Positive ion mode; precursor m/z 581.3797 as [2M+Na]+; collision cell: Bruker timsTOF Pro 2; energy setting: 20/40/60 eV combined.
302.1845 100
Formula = C15H25N3O2
Precursor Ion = C30H50N6NaO4+
Fragments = 302.1845 C15H25N3NaO2+
